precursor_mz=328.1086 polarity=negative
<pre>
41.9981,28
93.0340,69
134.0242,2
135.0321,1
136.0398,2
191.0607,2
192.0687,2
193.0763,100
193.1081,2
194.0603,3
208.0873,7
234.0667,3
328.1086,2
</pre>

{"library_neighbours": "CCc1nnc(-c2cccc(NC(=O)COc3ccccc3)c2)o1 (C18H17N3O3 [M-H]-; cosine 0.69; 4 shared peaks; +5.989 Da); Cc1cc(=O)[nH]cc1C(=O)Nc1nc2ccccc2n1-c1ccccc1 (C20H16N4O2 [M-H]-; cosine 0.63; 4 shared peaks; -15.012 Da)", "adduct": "[M-H]-", "candidate_formulas": "C17H19ClF3N (+0.2 ppm), C20H15N3O2 (-1.7 ppm), C15H15F4N3O (+2.3 ppm); 29 CHNOPSFCl formulas within 5 ppm", "formula": "C20H15N3O2", "diagnostic_ions": "41.9981 = cyanate", "smiles": "O=C(NNc1c2ccccc2nc2ccccc12)c1ccc(O)cc1", "instrument": "Orbitrap ID-X", "collision_energy": "NCE 45%"}
